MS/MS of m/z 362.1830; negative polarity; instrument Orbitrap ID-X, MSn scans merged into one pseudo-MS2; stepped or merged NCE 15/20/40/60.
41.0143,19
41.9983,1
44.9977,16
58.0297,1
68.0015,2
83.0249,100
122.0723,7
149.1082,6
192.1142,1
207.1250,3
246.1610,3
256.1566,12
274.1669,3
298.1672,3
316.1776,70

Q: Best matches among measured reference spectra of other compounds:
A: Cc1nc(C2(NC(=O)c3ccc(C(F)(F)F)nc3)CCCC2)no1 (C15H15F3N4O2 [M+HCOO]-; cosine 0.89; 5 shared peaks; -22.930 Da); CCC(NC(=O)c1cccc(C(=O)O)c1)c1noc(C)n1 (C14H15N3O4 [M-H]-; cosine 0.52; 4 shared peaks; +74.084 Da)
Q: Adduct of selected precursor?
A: [M+HCOO]-
Q: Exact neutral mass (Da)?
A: 317.1852
Q: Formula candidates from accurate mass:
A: C16H23N5O2 (-1.2 ppm), C8H25ClFN9O (-2.1 ppm), C15H27NO6 (+3.0 ppm); 9 CHNOPSFCl formulas within 5 ppm
Q: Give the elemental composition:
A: C16H23N5O2
Q: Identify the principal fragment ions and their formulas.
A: 316.1776 C16H22N5O2-, 256.1566 C14H18N5-, 149.1082 C9H13N2-, 122.0723 C6H8N3-, 83.0249 C3H3N2O-, 41.0143 CHN2-
Q: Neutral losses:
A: CH2O2 (formic acid from the adduct) to 316.1776
Q: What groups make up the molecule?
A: amide, pyrazole
Q: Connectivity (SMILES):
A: Cc1nc(C(C)(C)NC(=O)c2cc(C3CCCCC3)[nH]n2)no1
